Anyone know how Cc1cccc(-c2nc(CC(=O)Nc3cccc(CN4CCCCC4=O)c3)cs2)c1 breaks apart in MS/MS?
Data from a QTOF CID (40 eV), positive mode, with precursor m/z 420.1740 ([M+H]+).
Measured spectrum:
Tall (> 30 %): 106.0660 [C7H8N+], 188.0541 [C11H10NS+], 205.1348 [C12H17N2O+], 216.0491 [C12H10NOS+]
Medium (5–30 %): 112.0767 [C6H10NO+], 293.1116 [C18H17N2S+]
Short (≤ 5 %): 84.0818 [C5H10N+], 118.0662 [C8H8N+], 170.0611 [C11H8NO+], 259.1245, 260.1311, 321.1063 [C19H17N2OS+], 402.1643 [C24H24N3OS+]
